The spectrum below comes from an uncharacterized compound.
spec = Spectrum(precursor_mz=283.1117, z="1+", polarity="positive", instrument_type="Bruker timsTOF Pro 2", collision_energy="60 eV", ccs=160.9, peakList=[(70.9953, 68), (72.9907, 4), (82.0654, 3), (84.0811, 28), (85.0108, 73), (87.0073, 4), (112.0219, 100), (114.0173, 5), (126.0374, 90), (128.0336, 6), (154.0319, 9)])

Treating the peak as [M+H]+ leaves a neutral of 283.1117 - 1.0073 = 282.1044 Da.
Accurate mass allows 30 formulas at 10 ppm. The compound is C13H18N2O3S (+2.2 ppm, 6 rings plus double bonds).
Going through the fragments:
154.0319 C7H8NOS+, loss of C6H11NO2
128.0336 C5H6NO3+, loss of C8H13NS
126.0374 C6H8NS+, loss of C7H11NO3
114.0173 C4H4NO3+, loss of C9H15NS
112.0219 C5H6NS+, loss of C8H13NO3
84.0811 C5H10N+, loss of C8H9NO3S
82.0654 C5H8N+, loss of C8H11NO3S
Product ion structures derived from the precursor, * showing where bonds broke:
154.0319 *C(=O)CCc1csc(C)n1
126.0374 *CCc1csc(C)n1
112.0219 *Cc1csc(C)n1
84.0811 *N1CCCC1(*)C
Identified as Cc1nc(CCC(=O)N2CCCC2(C)C(=O)O)cs1 (molecular formula C13H18N2O3S).
